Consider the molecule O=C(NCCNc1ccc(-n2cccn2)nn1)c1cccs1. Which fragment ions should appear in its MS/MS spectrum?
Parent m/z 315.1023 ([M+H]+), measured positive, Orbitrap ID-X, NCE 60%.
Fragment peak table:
# intense
110.9897 154.0319
# moderate
188.0929
# faint
162.0772 120.0555
